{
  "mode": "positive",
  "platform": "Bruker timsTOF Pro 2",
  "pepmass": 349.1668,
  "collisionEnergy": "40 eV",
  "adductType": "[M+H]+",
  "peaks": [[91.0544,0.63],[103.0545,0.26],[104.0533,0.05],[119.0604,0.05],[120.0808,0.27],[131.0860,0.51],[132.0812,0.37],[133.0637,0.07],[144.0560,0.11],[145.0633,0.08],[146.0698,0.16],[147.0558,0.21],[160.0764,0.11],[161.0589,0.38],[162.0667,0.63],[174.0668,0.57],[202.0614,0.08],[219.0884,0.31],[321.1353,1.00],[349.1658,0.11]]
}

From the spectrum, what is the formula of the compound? C20H20N4O2. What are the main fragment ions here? 321.1353 C18H17N4O2+; 174.0668 C9H8N3O+; 162.0667 C8H8N3O+; 131.0860 C10H11+; 91.0544 C7H7+. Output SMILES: N(C(=O)COc1cccc(-n2cncn2)c1)C1(c2ccccc2)CCC1.
